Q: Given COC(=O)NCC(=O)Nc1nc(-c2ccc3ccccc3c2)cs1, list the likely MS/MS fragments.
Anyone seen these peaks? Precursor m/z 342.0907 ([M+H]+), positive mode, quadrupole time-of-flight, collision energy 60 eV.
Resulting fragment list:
S [>30%]:
141.070, 152.063, 167.073, 184.035, 185.042
M [5-30%]:
154.066, 168.080, 173.043, 183.027, 200.053, 227.064 [C13H11N2S+], 253.043 [C14H9N2OS+]
